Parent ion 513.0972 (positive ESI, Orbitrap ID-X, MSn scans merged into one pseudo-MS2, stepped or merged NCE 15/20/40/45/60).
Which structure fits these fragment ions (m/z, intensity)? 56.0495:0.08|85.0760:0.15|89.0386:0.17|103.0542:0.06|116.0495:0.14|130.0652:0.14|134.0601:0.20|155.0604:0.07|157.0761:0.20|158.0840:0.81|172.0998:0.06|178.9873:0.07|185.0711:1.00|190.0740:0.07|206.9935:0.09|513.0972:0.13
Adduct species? [M+H]+
Parent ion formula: C22H21ClF3N4O3S+
Exercise: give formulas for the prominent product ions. 185.0711 C11H9N2O+, 158.0840 C10H10N2+, 157.0761 C10H9N2+, 134.0601 C8H8NO+, 130.0652 C9H8N+, 116.0495 C8H6N+, 89.0386 C7H5+, 85.0760 C4H9N2+
Precursor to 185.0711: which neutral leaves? C11H12ClF3N2O2S
Determine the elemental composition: C22H20ClF3N4O3S
Output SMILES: Cc1ccnn1-c1ccc(C(=O)N2CCN(S(=O)(=O)c3ccc(Cl)c(C(F)(F)F)c3)CC2)cc1
Best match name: Smurf1-IN-A01
